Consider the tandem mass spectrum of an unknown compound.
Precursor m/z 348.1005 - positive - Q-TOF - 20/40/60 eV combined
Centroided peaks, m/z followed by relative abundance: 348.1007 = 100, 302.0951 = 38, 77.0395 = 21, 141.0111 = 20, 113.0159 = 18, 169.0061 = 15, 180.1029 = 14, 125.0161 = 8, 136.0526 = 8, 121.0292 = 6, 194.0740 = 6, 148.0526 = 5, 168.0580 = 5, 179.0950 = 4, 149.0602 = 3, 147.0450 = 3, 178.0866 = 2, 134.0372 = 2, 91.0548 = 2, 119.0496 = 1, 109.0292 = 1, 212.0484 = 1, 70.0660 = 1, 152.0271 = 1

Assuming [M+H]+, what neutral mass results? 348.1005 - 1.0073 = 347.0932 Da.
formula_candidates=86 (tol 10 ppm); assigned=C18H18ClNO4; error=+2.3 ppm; rdbe=10
Fragment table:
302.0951 C17H17ClNO2+, loss of formic acid (or H2O + CO) (CH2O2)
194.0740 C11H13ClN+, loss of C7H6O4
180.1029 C10H14NO2+, loss of C8H5ClO2
169.0061 C8H6ClO2+, loss of C10H13NO2
141.0111 C7H6ClO+, loss of C11H13NO3
125.0161 C7H6Cl+, loss of C11H13NO4; chlorobenzyl
121.0292 C7H5O2+, loss of C11H14ClNO2
113.0159 C6H6Cl+, loss of C12H13NO4
77.0395 C6H5+, loss of C12H14ClNO4; phenyl
Cleaved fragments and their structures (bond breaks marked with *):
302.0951 *C(c1cccc(Cl)c1)N(C)CC1COc2ccccc2O1
180.1029 *N(C)CC1COc2ccccc2O1
169.0061 *C(C(=O)O)c1cccc(Cl)c1
125.0161 *C(*)c1cccc(Cl)c1
It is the C18H18ClNO4 compound drawn as CN(CC1COc2ccccc2O1)C(C(=O)O)c1cccc(Cl)c1.
